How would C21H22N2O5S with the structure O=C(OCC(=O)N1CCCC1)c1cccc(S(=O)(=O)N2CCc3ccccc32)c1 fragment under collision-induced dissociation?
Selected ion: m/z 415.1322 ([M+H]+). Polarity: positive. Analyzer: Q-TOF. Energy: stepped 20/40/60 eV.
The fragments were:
104.026 (15)
105.034 (30)
118.066 (36)
119.073 (100)
168.996 (33)
194.097 (20)
222.092 (32)
286.053 (26)
Collision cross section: 200.1
